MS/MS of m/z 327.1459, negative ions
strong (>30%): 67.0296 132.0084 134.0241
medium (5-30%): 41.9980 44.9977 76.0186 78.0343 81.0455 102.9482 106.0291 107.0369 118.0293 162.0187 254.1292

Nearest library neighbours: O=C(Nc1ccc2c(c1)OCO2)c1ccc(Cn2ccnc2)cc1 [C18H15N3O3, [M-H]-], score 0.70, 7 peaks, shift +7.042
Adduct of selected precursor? [M-H]-
Neutral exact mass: 328.1535
Candidate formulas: C17H20N4O3 (-1.1 ppm), C16H24O7 (+3.0 ppm), C14H29FO3S2 (-3.2 ppm), C14H26F2O4S (+3.6 ppm), C12H23F3N4OS (-3.9 ppm); 23 CHNOPSFCl formulas within 5 ppm
What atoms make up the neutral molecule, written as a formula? C17H20N4O3
Give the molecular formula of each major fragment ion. 134.0241 C7H4NO2-; 132.0084 C7H2NO2-; 67.0296 C3H3N2-
Note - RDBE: 10
Propose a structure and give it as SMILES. O=C(Nc1ccc2c(c1)OCO2)N1CCC(Cn2cccn2)CC1
MS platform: Orbitrap ID-X
CE: NCE 60%
